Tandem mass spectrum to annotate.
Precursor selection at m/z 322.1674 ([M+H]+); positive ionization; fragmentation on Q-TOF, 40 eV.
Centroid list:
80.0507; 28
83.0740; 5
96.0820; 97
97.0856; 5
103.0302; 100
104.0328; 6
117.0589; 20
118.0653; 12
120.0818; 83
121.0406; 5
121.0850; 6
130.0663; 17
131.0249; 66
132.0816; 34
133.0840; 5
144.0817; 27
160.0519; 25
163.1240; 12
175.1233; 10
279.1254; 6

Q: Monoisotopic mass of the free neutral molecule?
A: 321.1590
Q: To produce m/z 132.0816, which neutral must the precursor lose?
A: C9H10N4O
Q: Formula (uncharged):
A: C18H19N5O
Q: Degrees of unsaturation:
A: 12
Q: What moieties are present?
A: amide, tertiary amine, nitrile, pyridine, pyrrolidine
Q: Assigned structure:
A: CN1CCC(CNC(=O)c2ccc(C#N)cn2)C1c1cccnc1
Q: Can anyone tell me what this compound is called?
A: 5-cyano-N-{[(2R,3S)-1-methyl-2-(pyridin-3-yl)pyrrolidin-3-yl]methyl}pyridine-2-carboxamide
